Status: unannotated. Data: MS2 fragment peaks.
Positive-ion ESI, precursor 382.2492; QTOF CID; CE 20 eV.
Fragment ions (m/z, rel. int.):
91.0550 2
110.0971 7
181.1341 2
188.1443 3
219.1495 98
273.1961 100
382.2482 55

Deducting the [M+H]+ adduct from the precursor gives 382.2492 - 1.0073 = 381.2419 Da.
There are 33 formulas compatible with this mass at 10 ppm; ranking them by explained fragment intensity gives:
C23H31N3O2 +0.8 ppm, 100%
C16H31N9S -1.0 ppm, 100%
C18H32ClN7 +3.0 ppm, 100%
C19H27N9 +7.8 ppm, 100%
Spectrum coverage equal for C23H31N3O2 and C19H27N9. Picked C23H31N3O2, +0.8 ppm, RDBE 10.
Diagnostic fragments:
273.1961 C17H25N2O+, loss of C6H7NO
219.1495 C13H19N2O+, loss of C10H13NO
110.0971 C7H12N+, loss of C16H20N2O2
Bond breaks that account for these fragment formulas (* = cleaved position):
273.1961 *C1CCN(C(C)C(=O)N(CC)Cc2ccccc2)CC1
219.1495 *C(C)N1CCC(Oc2ccncc2C)CC1
110.0971 *C1CCN(C(*)C)CC1
Confirmed: c1nccc(OC2CCN(C(C)C(=O)N(CC)Cc3ccccc3)CC2)c1C (C23H31N3O2).
